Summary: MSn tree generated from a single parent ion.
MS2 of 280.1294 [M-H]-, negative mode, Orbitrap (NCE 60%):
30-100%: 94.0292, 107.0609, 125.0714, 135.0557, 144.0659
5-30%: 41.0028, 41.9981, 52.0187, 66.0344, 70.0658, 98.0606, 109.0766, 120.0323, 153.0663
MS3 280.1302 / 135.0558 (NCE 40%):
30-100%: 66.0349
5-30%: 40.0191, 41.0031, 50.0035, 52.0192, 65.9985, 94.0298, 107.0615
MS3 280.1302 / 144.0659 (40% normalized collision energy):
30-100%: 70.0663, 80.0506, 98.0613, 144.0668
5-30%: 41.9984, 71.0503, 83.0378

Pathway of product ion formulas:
C13H18N3O4-, minus C6H11NO3 gives C7H7N2O-
C13H18N3O4-, minus C7H8N2O gives C6H10NO3-
FORMULA	C13H19N3O4
SMILES	Cc1n[nH]c(C)c1CC(=O)N1CCOC(CC(=O)O)C1
NAME	2-{4-[2-(3,5-dimethyl-1H-pyrazol-4-yl)acetyl]morpholin-2-yl}acetic acid
